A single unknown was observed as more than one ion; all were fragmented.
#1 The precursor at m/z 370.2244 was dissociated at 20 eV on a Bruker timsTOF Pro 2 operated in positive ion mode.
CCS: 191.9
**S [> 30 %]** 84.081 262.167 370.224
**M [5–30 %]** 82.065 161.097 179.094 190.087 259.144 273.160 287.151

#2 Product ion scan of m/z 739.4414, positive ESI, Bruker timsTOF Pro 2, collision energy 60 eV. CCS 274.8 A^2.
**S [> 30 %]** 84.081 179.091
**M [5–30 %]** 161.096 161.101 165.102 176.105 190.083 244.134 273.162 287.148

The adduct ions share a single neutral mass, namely 369.2171 from 370.2244 as [M+H]+; 369.2171 from 739.4414 as [2M+H]+.
FORMULA: C20H27N5O2
FRAGMENTS: from the [M+H]+ precursor, 287.151 C15H19N4O2+, 262.167 C13H20N5O+, 179.094 C8H11N4O+, 161.097 C11H13O+, 84.081 C5H10N+
SMILES: COc1ccccc1C1CCCN1C(=O)c1nnn(C2CCNCC2)c1C
NAME: 4-{4-[2-(2-methoxyphenyl)pyrrolidine-1-carbonyl]-5-methyl-1H-1,2,3-triazol-1-yl}piperidine
